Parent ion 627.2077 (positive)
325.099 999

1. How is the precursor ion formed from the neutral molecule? [2M+Na]+
2. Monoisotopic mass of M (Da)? 302.1089
3. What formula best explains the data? C16H18N2O2S
4. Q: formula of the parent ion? C32H36N4NaO4S2+
5. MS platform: Bruker timsTOF Pro 2
6. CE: 40 eV
7. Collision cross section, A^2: 249.9
